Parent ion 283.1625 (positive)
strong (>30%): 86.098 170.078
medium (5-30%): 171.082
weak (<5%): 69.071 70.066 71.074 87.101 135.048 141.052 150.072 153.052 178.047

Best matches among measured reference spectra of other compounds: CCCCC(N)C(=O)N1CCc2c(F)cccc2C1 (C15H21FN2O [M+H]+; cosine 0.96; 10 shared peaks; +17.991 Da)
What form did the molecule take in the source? [M+H]+
Neutral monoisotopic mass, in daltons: 282.1544
Formulas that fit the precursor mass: C10H18N8O2 (-0.2 ppm), C17H24ClF (+0.6 ppm), C15H20F2N2O (+3.0 ppm); 18 CHNOPSFCl formulas within 10 ppm
Anyone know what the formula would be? C15H20F2N2O
Annotate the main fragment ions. 170.078 C9H10F2N+; 150.072 C9H9FN+; 86.098 C5H12N+; 69.071 C5H9+
Candidate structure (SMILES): CC(C)(C)C(N)C(=O)N1CCc2c(F)ccc(F)c2C1
Instrument: Bruker timsTOF Pro 2
Energy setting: 40 eV
CCS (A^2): 166.9
